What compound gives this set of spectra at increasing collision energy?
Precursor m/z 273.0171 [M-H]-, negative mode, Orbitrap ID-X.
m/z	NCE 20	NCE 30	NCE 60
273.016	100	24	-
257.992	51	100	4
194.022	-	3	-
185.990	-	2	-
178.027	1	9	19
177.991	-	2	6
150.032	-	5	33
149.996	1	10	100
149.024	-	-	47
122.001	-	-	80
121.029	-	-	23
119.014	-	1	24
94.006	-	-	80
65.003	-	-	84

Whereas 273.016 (C11H10ClO6-) is the most intense fragment under gentle conditions, 149.996 (C7H2O4-) prevails under harsh ones.
{"fragments": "257.992 C10H7ClO6-, 178.027 C9H6O4-, 150.032 C8H6O3-, 149.996 C7H2O4-, 149.024 C8H5O3-, 122.001 C6H2O3-, 121.029 C7H5O2-, 119.014 C7H3O2-", "formula": "C11H11ClO6", "class": "Benzenoids > Benzene and substituted derivatives > Benzoic acids and derivatives", "smiles": "COc1c(O)c(Cl)c2c(c1O)C(=O)OC(C)C2O"}
